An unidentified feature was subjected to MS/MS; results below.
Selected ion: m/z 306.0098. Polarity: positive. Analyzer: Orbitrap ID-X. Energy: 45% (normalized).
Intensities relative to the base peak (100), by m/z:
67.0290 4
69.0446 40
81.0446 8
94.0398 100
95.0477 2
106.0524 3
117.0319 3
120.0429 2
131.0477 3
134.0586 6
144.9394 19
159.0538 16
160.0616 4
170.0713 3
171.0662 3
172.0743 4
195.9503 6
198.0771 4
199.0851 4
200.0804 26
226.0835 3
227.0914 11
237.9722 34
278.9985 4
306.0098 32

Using [M+H]+, the arithmetic 306.0098 - 1.0073 gives 305.0025 Da for M.
Allowing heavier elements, C10H8BrN7 fits at +0.2 ppm (RDBE 10).
Annotated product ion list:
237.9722 C7H5BrN5+, loss of C3H4N2
227.0914 C10H9N7+, loss of a bromine radical (Br)
226.0835 C10H8N7+, loss of hydrogen bromide (BrH)
160.0616 C7H6N5+, loss of C3H3BrN2
159.0538 C7H5N5+, loss of C3H4BrN2
69.0446 C3H5N2+, loss of C7H4BrN5
67.0290 C3H3N2+, loss of C7H6BrN5
Proposed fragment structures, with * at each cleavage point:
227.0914 *c1c(N)nc(-n2cccn2)nc1-n1cccn1
226.0835 *c1c(N)nc(-n2cccn2)nc1-n1cccn1
The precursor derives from Taminadenant (C10H8BrN7), SMILES Nc1nc(-n2cccn2)nc(-n2cccn2)c1Br.
